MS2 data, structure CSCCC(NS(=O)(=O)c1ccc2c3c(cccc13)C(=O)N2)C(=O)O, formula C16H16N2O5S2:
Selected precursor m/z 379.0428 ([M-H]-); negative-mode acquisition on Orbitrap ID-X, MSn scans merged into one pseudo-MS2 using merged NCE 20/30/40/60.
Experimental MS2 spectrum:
168.0452 1.00
184.0402 0.38
232.0067 0.34
247.0178 0.17
379.0416 0.15
183.0561 0.09
183.0324 0.05
128.0506 0.05
41.9984 0.04
77.9655 0.03
